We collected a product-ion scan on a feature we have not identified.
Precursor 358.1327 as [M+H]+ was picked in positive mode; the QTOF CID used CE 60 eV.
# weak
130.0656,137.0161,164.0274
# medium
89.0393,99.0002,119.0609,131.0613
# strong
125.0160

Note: [M+H]+ assumed; M = 358.1327 - 1.0073 = 357.1254 Da.
Mass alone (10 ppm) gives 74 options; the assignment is C19H20ClN3O2, error +2.9 ppm, RDBE 11.
Reading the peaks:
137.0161 C8H6Cl+, loss of C11H15N3O2
125.0160 C7H6Cl+, loss of C12H15N3O2; chlorobenzyl
119.0609 C7H7N2+, loss of C12H14ClNO2
89.0393 C7H5+, loss of C12H16ClN3O2
Proposed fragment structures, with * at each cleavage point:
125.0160 *Cc1cccc(Cl)c1
119.0609 *n1cnc2ccccc21
89.0393 *Cc1cccc(*)c1
Name: 2-(1H-1,3-benzodiazol-1-yl)-N-[(3-chlorophenyl)methyl]-N-(3-hydroxypropyl)acetamide; Formula: C19H20ClN3O2; SMILES: O=C(Cn1cnc2ccccc21)N(CCCO)Cc1cccc(Cl)c1
